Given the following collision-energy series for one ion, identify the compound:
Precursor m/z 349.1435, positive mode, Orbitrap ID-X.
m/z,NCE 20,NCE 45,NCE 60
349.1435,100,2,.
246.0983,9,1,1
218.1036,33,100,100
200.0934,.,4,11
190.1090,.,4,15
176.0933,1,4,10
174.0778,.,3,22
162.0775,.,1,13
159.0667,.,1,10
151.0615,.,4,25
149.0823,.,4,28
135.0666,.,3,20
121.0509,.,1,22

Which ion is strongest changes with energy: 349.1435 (C15H21N6O2S+) at the low end, 218.1036 (C10H12N5O+) at the high end.
1. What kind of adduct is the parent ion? [M+H]+
2. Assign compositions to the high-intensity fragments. 218.1036 C10H12N5O+, 200.0934 C10H10N5+, 190.1090 C9H12N5+, 174.0778 C8H8N5+, 162.0775 C7H8N5+, 159.0667 C8H7N4+, 135.0666 C6H7N4+, 121.0509 C5H5N4+
3. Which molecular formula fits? C15H20N6O2S
4. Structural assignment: Cc1nnc2c(N3CCOC(C(=O)N4CCSCC4)C3)nccn12
